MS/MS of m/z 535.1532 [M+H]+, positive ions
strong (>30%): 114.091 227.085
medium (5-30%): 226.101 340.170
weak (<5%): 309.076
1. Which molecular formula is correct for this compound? C20H30N4O9S2
2. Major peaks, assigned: 340.170 C16H26N3O3S+; 226.101 C10H16N3OS+; 114.091 C6H12NO+
3. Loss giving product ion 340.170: C4H5NO6S
4. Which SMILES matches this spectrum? O=C(CCCCC1SCC2NC(=O)NC21)NCCCCCC(=O)ON1C(=O)CC(S(=O)(=O)O)C1=O
5. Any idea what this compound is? Sulfo-nhs-LC-biotin
6. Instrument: Orbitrap ID-X
7. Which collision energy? NCE 30
